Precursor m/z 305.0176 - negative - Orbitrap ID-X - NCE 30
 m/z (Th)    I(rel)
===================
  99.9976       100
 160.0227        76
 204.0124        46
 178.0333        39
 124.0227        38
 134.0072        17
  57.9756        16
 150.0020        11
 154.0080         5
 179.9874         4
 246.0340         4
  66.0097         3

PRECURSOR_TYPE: [M-H]-. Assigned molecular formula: C12H10N4O2S2. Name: 2-(3-oxo-3,4-dihydro-2H-1,4-benzothiazin-2-yl)-N-(1,3,4-thiadiazol-2-yl)acetamide. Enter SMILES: c1cccc2c1SC(CC(=O)Nc1nncs1)C(=O)N2.
